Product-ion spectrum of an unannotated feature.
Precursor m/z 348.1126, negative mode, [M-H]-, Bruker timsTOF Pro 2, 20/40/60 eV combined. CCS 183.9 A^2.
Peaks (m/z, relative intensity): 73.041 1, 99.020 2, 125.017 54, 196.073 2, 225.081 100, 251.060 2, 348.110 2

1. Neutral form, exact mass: 349.1193
2. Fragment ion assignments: 225.081 C11H14ClN2O-, 125.017 C7H6Cl-
3. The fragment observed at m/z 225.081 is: C11H14ClN2O-
4. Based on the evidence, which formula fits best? C17H20ClN3O3
5. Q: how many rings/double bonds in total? 9
6. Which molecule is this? N-[1-(3-chlorophenyl)propan-2-yl]-2-({[(furan-2-yl)methyl]carbamoyl}amino)acetamide
7. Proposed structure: c1(CC(C)NC(=O)CNC(=O)NCc2ccco2)cccc(Cl)c1
